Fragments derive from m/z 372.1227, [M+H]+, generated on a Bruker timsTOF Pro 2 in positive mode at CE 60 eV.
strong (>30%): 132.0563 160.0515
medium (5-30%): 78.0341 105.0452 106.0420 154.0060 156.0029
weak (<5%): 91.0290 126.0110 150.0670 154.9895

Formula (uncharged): C18H18ClN5O2. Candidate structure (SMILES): CCCNC(=O)c1ccc(NC(=O)c2cnc3n[nH]c(C)c3c2)cc1Cl.
